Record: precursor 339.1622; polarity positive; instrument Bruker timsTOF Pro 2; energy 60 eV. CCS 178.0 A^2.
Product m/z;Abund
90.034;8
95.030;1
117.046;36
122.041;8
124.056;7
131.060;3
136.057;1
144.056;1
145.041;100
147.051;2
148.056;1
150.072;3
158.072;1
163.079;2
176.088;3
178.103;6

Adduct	[M+H]+
Formula	C19H19FN4O
Smiles	O=C(NCC1CCN(c2ccccc2F)C1)c1c[nH]c2cccnc12
Name	N-{[1-(2-fluorophenyl)pyrrolidin-3-yl]methyl}-1H-pyrrolo[3,2-b]pyridine-3-carboxamide
